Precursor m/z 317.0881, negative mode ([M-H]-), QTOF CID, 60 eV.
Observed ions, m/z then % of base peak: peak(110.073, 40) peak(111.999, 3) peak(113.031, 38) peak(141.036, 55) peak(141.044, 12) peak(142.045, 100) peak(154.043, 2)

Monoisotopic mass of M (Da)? 318.0951. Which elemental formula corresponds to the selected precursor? C15H14FN4OS-. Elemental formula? C15H15FN4OS. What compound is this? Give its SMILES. CCCc1nnc(SCc2ncc(-c3ccc(F)cc3)o2)[nH]1. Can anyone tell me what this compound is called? 3-({[5-(4-fluorophenyl)-1,3-oxazol-2-yl]methyl}sulfanyl)-5-propyl-4H-1,2,4-triazole.
